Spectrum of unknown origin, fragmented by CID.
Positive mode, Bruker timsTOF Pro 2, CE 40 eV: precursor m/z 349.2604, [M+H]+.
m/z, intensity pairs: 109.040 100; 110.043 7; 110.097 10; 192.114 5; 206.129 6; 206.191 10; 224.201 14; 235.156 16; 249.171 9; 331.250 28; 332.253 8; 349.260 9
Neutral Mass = 348.2525
Fragments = 331.250 C19H31N4O+, 235.156 C12H19N4O+, 224.201 C14H26NO+, 206.191 C14H24N+, 109.040 C5H5N2O+
Neutral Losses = H2O (water) to 331.250
Formula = C19H32N4O2
Smiles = C1CCCC(C(O)CN2CCC(CNC(=O)c3cnn(C)c3)CC2)C1
